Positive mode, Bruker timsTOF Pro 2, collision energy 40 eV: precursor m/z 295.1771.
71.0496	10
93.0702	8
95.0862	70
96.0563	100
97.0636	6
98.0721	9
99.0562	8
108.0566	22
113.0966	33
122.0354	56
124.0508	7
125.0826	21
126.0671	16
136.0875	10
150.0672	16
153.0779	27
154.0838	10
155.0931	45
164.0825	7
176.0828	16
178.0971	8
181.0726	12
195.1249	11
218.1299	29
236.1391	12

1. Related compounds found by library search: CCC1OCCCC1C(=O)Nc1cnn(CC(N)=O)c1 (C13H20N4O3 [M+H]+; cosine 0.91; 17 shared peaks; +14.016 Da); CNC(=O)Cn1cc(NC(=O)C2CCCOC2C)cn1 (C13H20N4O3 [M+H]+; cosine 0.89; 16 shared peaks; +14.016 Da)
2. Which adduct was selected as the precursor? [M+H]+
3. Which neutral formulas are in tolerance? C11H23FN4O4 (-1.7 ppm), C14H22N4O3 (+2.2 ppm), C12H27N2O4P (-3.5 ppm); 13 CHNOPSFCl formulas within 10 ppm
4. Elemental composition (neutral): C14H22N4O3
5. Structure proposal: CCC1OCCCC1C(=O)Nc1cnn(CC(=O)NC)c1
6. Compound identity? 2-ethyl-N-{1-[(methylcarbamoyl)methyl]-1H-pyrazol-4-yl}oxane-3-carboxamide
